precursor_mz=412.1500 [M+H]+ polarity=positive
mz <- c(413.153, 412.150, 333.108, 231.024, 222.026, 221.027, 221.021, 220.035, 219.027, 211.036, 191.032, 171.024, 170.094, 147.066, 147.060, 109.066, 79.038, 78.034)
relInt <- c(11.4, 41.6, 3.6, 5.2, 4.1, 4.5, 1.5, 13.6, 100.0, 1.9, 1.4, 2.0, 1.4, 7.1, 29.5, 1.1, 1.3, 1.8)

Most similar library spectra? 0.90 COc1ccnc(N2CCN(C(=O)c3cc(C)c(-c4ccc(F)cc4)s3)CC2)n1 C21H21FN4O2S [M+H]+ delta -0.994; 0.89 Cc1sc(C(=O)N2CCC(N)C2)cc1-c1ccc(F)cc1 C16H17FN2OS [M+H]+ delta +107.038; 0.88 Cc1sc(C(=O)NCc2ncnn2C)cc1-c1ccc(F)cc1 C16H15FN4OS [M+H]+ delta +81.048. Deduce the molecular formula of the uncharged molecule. C22H22FN3O2S. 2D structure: COc1ccnc(N2CCN(C(=O)c3cc(C)c(-c4ccc(F)cc4)s3)CC2)c1. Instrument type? Bruker timsTOF Pro 2. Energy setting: stepped 20/40/60 eV. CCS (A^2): 197.6.
